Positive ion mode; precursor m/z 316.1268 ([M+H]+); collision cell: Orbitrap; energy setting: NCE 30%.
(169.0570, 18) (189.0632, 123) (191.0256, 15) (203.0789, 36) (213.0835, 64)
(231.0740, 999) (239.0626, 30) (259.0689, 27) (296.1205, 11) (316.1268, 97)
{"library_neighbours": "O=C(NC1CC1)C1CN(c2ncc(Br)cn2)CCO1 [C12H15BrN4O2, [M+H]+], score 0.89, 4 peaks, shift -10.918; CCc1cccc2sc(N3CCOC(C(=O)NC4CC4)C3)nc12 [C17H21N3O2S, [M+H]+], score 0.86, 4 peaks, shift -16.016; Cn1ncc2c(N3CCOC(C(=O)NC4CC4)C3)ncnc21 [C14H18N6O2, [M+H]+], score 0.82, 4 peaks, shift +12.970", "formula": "C14H16F3N3O2", "precursor_ion": "C14H17F3N3O2+", "smiles": "FC(F)(F)c1cccnc1N1CCOC(C(=O)NC2CC2)C1"}
